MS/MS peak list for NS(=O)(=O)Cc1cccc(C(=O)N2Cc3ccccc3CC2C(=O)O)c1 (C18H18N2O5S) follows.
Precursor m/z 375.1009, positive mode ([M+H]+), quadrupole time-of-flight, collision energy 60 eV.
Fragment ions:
S (30-100%)	89.0375 [C7H5+], 90.0468 [C7H6+], 118.0421 [C8H6O+]
M (5-30%)	111.0196, 131.0708, 198.0211 [C8H8NO3S+]
W (0-5%)	53.0247 [C3H3N+]
Ion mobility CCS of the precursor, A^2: 193.5
